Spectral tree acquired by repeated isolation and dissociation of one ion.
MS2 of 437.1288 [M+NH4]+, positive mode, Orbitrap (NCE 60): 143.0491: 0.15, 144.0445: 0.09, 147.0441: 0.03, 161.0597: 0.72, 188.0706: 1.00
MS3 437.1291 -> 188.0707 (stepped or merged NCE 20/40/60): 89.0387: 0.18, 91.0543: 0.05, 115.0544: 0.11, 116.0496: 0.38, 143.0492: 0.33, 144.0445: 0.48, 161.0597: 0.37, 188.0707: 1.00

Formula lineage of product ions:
C19H22FN4O5S+ -(C8H12FN3O3S)-> C11H10NO2+
FORMULA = C19H18FN3O5S
SMILES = c1cc(C)cc2c1C(=O)N(C(C)C(=O)Nc1ccc(F)c(NS(C)(=O)=O)c1)C2=O
